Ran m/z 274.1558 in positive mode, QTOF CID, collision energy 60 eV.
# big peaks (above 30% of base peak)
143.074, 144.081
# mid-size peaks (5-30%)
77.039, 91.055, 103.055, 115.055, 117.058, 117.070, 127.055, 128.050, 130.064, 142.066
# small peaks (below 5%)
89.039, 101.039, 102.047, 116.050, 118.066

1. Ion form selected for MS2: [M+H]+
2. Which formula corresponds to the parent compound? C15H19N3O2
3. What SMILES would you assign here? CC(=O)NCCNC(=O)Cn1cc(C)c2ccccc21
